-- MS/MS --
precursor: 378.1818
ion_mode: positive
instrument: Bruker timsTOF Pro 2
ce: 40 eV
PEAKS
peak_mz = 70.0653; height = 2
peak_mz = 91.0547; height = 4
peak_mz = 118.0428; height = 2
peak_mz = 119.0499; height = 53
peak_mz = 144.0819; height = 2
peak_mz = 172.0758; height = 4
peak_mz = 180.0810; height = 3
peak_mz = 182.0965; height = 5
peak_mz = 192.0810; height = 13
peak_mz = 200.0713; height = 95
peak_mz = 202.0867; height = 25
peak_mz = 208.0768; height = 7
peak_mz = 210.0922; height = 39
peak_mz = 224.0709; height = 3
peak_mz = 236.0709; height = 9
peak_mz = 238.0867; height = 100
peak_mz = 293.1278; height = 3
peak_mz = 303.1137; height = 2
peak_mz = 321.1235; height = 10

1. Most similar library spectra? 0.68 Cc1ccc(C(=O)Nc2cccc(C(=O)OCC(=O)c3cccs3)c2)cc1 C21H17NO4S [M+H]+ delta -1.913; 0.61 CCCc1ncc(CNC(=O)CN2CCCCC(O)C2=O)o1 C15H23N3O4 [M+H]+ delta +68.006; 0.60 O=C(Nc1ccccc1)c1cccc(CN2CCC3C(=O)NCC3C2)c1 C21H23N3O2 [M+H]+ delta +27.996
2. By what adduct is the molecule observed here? [M+H]+
3. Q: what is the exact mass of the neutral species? 377.1739
4. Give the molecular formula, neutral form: C22H23N3O3
5. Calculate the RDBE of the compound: 13
6. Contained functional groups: amide, lactam, benzene ring
7. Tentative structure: O=C(Nc1cccc(C(=O)NC2CC2)c1)c1cccc(CN2CCCC2=O)c1
